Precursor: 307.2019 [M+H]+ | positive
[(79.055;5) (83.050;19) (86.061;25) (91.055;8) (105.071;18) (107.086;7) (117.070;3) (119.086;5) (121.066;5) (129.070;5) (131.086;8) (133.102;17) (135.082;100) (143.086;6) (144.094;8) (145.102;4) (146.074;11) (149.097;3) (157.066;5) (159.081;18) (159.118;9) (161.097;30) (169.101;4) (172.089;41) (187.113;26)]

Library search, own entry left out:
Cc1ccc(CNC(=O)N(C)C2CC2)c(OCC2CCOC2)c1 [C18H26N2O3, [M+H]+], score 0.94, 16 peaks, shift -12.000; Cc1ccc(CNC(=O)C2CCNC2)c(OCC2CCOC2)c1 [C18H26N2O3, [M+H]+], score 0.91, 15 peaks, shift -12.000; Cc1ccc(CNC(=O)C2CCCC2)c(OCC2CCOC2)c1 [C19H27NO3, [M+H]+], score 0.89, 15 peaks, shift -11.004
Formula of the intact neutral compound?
C17H26N2O3
Assigned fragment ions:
187.113 C13H15O+, 172.089 C12H12O+, 161.097 C11H13O+, 135.082 C9H11O+, 86.061 C4H8NO+
Key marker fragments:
91.055 = benzyl/tropylium
Detected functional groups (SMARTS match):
urea, benzene ring
Please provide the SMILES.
CCN(C)C(=O)NCc1ccc(C)cc1OCC1CCOC1
State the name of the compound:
3-ethyl-3-methyl-1-({4-methyl-2-[(oxolan-3-yl)methoxy]phenyl}methyl)urea
Instrument:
Bruker timsTOF Pro 2
CE:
40 eV
CCS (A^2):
171.0
